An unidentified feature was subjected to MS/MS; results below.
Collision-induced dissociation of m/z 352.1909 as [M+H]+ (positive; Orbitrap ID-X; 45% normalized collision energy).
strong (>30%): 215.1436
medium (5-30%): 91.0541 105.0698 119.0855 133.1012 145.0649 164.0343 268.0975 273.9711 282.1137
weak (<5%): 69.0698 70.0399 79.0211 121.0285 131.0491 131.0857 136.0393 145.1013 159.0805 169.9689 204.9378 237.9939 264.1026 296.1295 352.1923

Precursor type [M+H]+; M(neutral) = 352.1909 - 1.0073 = 351.1836 Da.
Candidate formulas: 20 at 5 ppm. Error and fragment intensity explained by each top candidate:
C22H25NO3 +0.5 ppm, 92%
C15H25N7OS -1.4 ppm, 92%
C19H26FNO4 -2.7 ppm, 89%
C17H26ClN5O +2.9 ppm, 80%
Candidate C22H25NO3 preferred (+0.5 ppm, RDBE 11); candidates such as C15H25N7OS achieve the same coverage only with more heteroatom kinds.
Main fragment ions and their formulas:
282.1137 C17H16NO3+, loss of C5H10
268.0975 C16H14NO3+, loss of C6H12
215.1436 C15H19O+, loss of C7H7NO2
164.0343 C8H6NO3+, loss of C14H20
159.0805 C11H11O+, loss of C11H15NO2
145.0649 C10H9O+, loss of C12H17NO2
136.0393 C7H6NO2+, loss of C15H20O
133.1012 C10H13+, loss of C12H13NO3
119.0855 C9H11+, loss of C13H15NO3
Cleavage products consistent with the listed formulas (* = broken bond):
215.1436 *C(=O)c1ccc2c(c1)C(C)(C)CCC2(C)C
164.0343 *C(=O)Nc1ccc(C(=O)O)cc1
136.0393 *Nc1ccc(C(=O)O)cc1
Everything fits CC1(C)CCC(C)(C)c2cc(C(=O)Nc3ccc(C(=O)O)cc3)ccc21, a C22H25NO3 molecule.
Assign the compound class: Benzenoids > Benzene and substituted derivatives > Anilides
